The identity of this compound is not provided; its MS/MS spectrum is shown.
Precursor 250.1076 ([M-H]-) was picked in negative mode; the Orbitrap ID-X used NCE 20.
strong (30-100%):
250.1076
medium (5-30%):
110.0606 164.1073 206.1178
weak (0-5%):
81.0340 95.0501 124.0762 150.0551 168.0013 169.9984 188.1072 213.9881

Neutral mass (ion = [M-H]-): 250.1076 + 1.0073 = 251.1149 Da.
There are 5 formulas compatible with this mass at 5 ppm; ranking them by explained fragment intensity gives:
C13H17NO4 -3.5 ppm, 90%
C11H19F2NOS -2.6 ppm, 56%
C8H18ClN5O2 -0.1 ppm, 29%
C7H18N5O3P +0.6 ppm, 29%
The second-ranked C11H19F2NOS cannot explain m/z 206.1178, whereas C13H17NO4 assigns it as C12H16NO2-.
The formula C13H17NO4 best accounts for the observed fragments, at -3.5 ppm and RDBE 6.
Candidate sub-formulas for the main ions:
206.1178 C12H16NO2-, loss of carbon dioxide (CO2)
188.1072 C12H14NO-, loss of CH2O3
164.1073 C10H14NO-, loss of C3H2O3
124.0762 C7H10NO-, loss of C6H6O3
110.0606 C6H8NO-, loss of C7H8O3
Candidate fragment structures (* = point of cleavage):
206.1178 *C1CCCCN1C(=O)c1oc(C)cc1C
Formula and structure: C13H17NO4; Cc1cc(C)c(C(=O)N2CCCCC2C(=O)O)o1
